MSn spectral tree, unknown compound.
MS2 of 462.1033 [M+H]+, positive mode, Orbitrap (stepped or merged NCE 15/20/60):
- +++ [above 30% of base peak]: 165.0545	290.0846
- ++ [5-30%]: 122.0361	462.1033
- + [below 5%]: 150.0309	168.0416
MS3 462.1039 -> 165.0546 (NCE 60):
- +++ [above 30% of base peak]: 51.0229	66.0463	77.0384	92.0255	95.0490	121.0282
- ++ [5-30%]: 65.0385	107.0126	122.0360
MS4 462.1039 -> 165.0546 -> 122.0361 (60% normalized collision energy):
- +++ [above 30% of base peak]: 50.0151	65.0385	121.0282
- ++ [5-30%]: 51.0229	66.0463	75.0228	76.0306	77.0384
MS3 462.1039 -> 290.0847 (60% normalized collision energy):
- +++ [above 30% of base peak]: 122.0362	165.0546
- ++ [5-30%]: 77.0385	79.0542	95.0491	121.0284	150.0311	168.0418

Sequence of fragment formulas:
C22H24NO6S2+ -(C13H15NO3S2)-> C9H9O3+ -(C2H3O)-> C7H6O2+
C22H24NO6S2+ -(C7H8O3S)-> C15H16NO3S+
FORMULA	C22H23NO6S2
SMILES	c1cc(OC)ccc1S(=O)(=O)C(CNC(=O)c1cccc(OC)c1OC)c1cccs1
